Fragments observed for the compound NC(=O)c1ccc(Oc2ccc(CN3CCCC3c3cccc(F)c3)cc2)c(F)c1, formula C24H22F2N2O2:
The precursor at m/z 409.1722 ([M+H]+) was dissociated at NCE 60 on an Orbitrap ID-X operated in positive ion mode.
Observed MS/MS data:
strong (>30%): 244.077 [C14H11FNO2+]
medium (5-30%): 173.076 [C12H10F+]
weak (<5%): 201.071 [C13H10FO+] 199.055 [C13H8FO+] 171.060 [C12H8F+] 153.070
